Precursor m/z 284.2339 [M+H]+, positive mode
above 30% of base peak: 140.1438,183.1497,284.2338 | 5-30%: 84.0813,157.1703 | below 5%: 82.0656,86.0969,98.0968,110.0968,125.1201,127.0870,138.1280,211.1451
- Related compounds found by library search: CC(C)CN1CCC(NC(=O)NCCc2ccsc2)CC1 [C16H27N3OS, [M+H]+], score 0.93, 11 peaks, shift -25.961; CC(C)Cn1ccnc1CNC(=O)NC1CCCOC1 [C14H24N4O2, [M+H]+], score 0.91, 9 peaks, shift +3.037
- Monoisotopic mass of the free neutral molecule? 283.2260
- Formulas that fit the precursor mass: C15H29N3O2 (+2.3 ppm), C8H26FN9O (+7.7 ppm)
- Candidate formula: C15H29N3O2
- Give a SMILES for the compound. CC(C)CN1CCC(NC(=O)NC2CCOCC2)CC1
- Common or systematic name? 3-[1-(2-methylpropyl)piperidin-4-yl]-1-(oxan-4-yl)urea
- Instrument: Bruker timsTOF Pro 2
- Collision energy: stepped 20/40/60 eV
- CCS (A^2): 173.5
